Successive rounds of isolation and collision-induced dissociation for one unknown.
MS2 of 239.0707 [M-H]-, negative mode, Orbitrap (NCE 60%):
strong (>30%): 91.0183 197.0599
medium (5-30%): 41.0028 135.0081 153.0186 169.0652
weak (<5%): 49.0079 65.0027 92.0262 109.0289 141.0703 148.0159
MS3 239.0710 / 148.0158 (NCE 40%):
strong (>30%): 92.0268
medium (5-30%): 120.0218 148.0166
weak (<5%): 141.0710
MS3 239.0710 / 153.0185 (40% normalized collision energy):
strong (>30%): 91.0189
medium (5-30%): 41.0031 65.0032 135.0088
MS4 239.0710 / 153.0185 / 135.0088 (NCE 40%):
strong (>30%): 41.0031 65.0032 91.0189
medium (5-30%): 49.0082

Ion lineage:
C15H11O3-, minus C7H7 gives C8H4O3-
FORMULA	C15H12O3
SMILES	O=C1CC(c2ccccc2)Oc2cc(O)ccc21
NAME	7-hydroxyflavanone
